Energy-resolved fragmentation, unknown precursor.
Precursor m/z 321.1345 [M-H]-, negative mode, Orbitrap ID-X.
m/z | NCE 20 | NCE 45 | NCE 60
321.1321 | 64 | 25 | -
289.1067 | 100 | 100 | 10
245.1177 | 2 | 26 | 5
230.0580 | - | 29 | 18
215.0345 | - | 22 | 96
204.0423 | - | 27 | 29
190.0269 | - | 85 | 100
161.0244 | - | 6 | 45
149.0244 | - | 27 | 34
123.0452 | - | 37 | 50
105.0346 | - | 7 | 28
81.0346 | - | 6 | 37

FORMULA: C17H22O6
NP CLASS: Polyketides > Macrolides
SMILES: COC1CCCC(C)OC(=O)Cc2cc(O)cc(O)c2C(=O)C1
NAME: 11-beta-methoxycurvularin
MAIN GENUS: Penicillium
